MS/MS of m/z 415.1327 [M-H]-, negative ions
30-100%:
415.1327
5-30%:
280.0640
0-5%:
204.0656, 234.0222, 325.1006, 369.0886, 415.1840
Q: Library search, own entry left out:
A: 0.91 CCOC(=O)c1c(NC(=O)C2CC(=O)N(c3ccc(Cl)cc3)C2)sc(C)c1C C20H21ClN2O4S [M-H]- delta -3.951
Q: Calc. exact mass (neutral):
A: 416.1406
Q: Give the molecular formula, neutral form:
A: C21H24N2O5S
Q: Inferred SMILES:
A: CCOC(=O)c1cc(CC)sc1NC(=O)C1CC(=O)N(c2ccc(OC)cc2)C1
Q: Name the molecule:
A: ethyl 5-ethyl-2-({[1-(4-methoxyphenyl)-5-oxopyrrolidin-3-yl]carbonyl}amino)thiophene-3-carboxylate
Q: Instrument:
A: Orbitrap ID-X
Q: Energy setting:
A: 20% (normalized)
